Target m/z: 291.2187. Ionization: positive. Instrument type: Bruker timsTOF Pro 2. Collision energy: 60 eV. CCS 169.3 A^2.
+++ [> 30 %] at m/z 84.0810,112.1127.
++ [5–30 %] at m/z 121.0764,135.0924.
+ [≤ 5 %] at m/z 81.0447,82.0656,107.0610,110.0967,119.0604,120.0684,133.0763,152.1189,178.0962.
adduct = [M+H]+
formula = C16H26N4O
fragments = 135.0924 C8H11N2+, 121.0764 C7H9N2+, 112.1127 C7H14N+, 110.0967 C7H12N+, 84.0810 C5H10N+
diagnostic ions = 84.0810 = tetrahydropyridinium (piperidine type)
smiles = CCN1CCCCC1C(=O)NCC1CCn2ccnc2C1
